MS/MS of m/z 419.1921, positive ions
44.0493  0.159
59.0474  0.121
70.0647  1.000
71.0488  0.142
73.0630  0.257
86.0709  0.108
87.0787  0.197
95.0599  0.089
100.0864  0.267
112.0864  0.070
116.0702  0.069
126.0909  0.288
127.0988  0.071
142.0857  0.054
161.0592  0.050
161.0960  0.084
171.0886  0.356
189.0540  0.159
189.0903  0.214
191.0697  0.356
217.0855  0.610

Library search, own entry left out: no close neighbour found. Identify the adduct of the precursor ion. [M+H]+. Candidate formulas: C16H30F3N2O5P (+0.9 ppm), C20H26N4O6 (-1.0 ppm), C21H24F6N2 (+1.1 ppm), C21H27FN4O2S (+2.3 ppm), C13H31N4O9P (+4.7 ppm); 67 CHNOPSFCl formulas within 5 ppm. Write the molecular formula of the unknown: C20H26N4O6. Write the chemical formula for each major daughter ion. 217.0855 C13H13O3+; 191.0697 C11H11O3+; 126.0909 C7H12NO+; 100.0864 C4H10N3+; 70.0647 C4H8N+. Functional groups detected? carboxylic acid; amide; guanidine; benzene ring. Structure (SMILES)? CCc1cc(=O)oc2cc(OC(C)C(=O)NC(CCCN=C(N)N)C(=O)O)ccc12. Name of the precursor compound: EiM08-08824. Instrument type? Orbitrap ID-X. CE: 60% (normalized).
